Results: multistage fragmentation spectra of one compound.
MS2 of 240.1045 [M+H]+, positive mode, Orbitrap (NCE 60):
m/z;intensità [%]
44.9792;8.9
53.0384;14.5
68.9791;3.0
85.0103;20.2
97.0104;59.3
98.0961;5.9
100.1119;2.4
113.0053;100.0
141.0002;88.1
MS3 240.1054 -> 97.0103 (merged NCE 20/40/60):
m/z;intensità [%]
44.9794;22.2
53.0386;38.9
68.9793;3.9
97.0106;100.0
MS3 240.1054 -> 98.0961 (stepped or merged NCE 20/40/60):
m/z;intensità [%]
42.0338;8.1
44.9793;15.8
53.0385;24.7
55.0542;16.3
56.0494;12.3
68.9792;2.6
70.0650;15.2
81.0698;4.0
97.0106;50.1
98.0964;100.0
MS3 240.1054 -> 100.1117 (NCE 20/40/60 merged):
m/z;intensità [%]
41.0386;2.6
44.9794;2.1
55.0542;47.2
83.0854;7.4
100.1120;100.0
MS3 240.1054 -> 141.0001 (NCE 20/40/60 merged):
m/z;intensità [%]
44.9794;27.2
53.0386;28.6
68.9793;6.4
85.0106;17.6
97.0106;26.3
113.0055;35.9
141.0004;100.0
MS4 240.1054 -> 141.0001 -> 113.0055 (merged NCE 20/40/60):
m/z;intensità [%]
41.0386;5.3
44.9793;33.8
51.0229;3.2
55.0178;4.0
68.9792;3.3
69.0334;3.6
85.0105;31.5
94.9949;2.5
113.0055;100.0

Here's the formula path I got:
C12H18NO2S+ -(C7H13NO2)-> C5H5S+
C12H18NO2S+ -(C6H6O2S)-> C6H12N+
C12H18NO2S+ -(C6H4O2S)-> C6H14N+
C12H18NO2S+ -(C6H13N)-> C6H5O2S+ -(CO)-> C5H5OS+
Question: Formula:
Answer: C12H17NO2S
Question: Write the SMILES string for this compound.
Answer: CC1CCCCN1Cc1ccc(C(=O)O)s1
